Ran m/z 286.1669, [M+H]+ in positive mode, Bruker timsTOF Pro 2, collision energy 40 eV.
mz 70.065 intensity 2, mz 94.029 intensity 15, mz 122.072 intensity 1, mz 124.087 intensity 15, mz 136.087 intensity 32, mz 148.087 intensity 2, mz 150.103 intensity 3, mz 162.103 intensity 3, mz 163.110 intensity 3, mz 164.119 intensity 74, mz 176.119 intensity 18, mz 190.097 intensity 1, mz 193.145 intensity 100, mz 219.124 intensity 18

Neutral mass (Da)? 285.1590
Possible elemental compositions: C15H19N5O (+2.3 ppm), C13H24N3O2P (-3.5 ppm), C11H25ClFN3O2 (-8.1 ppm); 14 CHNOPSFCl formulas within 10 ppm
Formula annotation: C15H19N5O
Calculated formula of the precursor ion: C15H20N5O+
Can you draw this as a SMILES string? O=C(c1ccc[nH]1)N1CCCC(c2nnc3n2CCC3)C1
